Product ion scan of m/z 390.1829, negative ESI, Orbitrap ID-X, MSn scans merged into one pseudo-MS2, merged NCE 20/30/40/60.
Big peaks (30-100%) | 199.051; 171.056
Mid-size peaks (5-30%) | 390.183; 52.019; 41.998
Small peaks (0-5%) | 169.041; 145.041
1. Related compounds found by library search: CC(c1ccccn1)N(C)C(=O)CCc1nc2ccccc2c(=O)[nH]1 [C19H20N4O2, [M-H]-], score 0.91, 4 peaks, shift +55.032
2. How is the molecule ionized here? [M-H]-
3. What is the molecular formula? C23H25N3O3
4. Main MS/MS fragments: 199.051 C11H7N2O2-, 171.056 C10H7N2O-, 41.998 CNO-
5. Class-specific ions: 41.998 = cyanate
6. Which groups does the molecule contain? amide, benzene ring, piperidine, pyrimidine
7. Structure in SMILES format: O=C(CCc1nc2ccccc2c(=O)[nH]1)N1CCC(COc2ccccc2)CC1
